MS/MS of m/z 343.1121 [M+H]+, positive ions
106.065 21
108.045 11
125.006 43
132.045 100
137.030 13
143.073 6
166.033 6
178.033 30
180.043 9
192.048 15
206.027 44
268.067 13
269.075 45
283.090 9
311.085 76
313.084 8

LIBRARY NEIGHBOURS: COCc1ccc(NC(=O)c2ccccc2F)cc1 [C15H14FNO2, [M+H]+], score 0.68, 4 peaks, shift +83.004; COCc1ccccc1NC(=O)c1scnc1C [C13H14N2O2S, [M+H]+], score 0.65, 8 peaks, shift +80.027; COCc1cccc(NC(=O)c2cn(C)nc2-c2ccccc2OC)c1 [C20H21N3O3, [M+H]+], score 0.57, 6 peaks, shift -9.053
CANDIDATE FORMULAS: C23H15FO2 (-2.3 ppm), C18H18N2O3S (+3.0 ppm), C17H17F3O4 (-9.0 ppm); 90 CHNOPSFCl formulas within 10 ppm
FORMULA: C18H18N2O3S
NEUTRAL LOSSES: CH4O (methanol) to 311.085
SMILES: COCc1ccccc1NC(=O)c1sc(-c2ccc(C)o2)nc1C
INSTRUMENT: Bruker timsTOF Pro 2
COLLISION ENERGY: 40 eV
CCS: 183.0
